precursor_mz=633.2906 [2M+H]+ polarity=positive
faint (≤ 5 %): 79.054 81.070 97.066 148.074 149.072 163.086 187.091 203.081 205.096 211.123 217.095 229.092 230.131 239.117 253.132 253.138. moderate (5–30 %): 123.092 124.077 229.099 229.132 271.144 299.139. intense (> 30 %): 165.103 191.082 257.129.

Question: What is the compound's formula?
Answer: C17H20N2O4
Question: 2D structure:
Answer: CC(=O)Nc1cc(NC(=O)C2CC=CCC2C(=O)O)ccc1C
Question: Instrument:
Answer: Bruker timsTOF Pro 2
Question: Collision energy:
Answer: 60 eV
Question: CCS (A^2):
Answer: 238.8
